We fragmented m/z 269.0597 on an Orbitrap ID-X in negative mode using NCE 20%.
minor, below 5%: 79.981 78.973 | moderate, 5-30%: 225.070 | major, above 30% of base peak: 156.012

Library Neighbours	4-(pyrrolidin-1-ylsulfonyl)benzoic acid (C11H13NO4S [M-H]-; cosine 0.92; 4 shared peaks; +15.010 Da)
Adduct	[M-H]-
Formula	C11H14N2O4S
Fragments	225.070 C10H13N2O2S-; 156.012 C6H6NO2S-
Neutral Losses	CO2 (carbon dioxide) to 225.070
Groups	carboxylic acid, aniline nitrogen, sulfonamide, benzene ring
Smiles	C=CCN(C)c1ccc(S(N)(=O)=O)cc1C(=O)O
